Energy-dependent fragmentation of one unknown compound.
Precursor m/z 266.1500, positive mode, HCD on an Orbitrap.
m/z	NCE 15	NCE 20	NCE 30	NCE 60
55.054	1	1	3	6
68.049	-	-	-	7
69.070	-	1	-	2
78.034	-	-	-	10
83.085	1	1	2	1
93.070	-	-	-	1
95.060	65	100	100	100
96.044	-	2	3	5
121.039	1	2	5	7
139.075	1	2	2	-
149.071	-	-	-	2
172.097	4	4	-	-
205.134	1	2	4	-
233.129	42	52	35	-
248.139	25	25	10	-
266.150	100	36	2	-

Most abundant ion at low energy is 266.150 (C13H20N3O3+); at high energy it is 95.060 (C5H7N2+).
- Which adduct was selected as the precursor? [M+H]+
- Exercise: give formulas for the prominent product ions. 248.139 C13H18N3O2+; 233.129 C13H17N2O2+; 95.060 C5H7N2+; 78.034 C5H4N+
- Proposed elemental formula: C13H19N3O3
- Compound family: Organoheterocyclic compounds / Pyridines and derivatives
- Name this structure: pyroxamide
- Write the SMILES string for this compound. O=C(CCCCCCC(=O)Nc1cccnc1)NO
